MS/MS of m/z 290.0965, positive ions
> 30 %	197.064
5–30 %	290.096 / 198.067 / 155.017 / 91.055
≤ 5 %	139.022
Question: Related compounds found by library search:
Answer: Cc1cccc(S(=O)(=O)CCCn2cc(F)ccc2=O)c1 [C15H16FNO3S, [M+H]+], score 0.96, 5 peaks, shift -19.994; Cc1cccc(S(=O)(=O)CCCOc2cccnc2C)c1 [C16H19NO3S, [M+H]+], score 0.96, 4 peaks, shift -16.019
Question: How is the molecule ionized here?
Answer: [M+H]+
Question: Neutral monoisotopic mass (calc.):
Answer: 289.0885
Question: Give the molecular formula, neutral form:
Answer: C14H15N3O2S
Question: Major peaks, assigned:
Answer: 197.064 C10H13O2S+; 155.017 C7H7O2S+; 91.055 C7H7+
Question: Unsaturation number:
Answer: 9
Question: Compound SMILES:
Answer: Cc1cccc(S(=O)(=O)CCCn2ccnc2C#N)c1
Question: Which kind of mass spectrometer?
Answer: Bruker timsTOF Pro 2
Question: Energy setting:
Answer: 20 eV
Question: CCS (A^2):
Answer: 166.8
